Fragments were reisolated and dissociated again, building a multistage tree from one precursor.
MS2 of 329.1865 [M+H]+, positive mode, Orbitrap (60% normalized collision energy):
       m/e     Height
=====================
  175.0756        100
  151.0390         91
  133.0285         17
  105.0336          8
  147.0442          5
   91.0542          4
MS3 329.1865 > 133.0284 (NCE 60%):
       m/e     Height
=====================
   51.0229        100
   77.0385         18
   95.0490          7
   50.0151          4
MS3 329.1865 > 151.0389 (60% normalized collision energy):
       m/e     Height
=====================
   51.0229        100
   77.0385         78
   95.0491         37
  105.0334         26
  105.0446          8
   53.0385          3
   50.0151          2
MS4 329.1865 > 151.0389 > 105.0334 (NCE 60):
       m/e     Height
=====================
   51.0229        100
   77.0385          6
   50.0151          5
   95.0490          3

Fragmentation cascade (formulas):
C19H25N2O3+ -(C11H20N2O)-> C8H5O2+
formula: C19H24N2O3
smiles: CC1(C)COc2c(C(=O)N3CCC4(CC3)CNC(=O)C4)cccc21
name: 8-(3,3-dimethyl-2,3-dihydro-1-benzofuran-7-carbonyl)-2,8-diazaspiro[4.5]decan-3-one
